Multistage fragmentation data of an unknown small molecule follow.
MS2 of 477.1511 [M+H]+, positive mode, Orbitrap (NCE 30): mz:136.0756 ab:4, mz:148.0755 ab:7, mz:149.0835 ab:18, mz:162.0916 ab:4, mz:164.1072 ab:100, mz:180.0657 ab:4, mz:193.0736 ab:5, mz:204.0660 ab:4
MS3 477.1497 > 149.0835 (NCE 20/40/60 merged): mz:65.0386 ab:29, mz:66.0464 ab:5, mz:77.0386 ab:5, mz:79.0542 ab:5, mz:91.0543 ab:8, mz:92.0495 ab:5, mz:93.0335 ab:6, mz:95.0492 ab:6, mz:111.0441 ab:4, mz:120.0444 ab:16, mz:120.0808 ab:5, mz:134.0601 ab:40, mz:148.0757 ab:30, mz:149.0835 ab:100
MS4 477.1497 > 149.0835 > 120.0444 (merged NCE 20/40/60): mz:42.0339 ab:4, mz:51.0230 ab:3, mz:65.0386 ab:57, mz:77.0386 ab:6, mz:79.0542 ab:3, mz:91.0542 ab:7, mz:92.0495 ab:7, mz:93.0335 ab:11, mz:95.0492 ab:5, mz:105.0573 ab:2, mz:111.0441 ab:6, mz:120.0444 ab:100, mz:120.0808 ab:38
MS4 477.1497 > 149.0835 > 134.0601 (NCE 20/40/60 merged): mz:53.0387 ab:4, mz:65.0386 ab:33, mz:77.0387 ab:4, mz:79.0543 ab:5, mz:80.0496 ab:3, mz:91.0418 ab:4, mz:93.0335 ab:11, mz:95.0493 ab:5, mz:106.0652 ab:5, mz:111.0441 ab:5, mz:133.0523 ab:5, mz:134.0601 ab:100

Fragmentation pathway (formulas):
C22H25N2O10+ -(C13H14NO9)-> C9H11NO+ -(C2H5)-> C7H6NO+
C22H25N2O10+ -(C13H14NO9)-> C9H11NO+ -(CH3)-> C8H8NO+
Formula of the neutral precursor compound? C22H24N2O10. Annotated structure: O=C(O)CN(CC(=O)O)c1ccccc1OCCOc1ccccc1N(CC(=O)O)CC(=O)O. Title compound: BAPTA.
